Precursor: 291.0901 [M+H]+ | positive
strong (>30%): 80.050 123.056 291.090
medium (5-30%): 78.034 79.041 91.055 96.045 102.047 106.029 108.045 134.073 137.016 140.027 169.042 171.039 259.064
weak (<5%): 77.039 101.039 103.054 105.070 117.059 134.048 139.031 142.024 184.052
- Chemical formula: C15H15ClN2O2
- 2D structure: c1ncccc1C(=O)NC(COC)c1ccc(Cl)cc1
- MS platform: Bruker timsTOF Pro 2
- Which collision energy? 20/40/60 eV combined
- CCS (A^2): 178.3
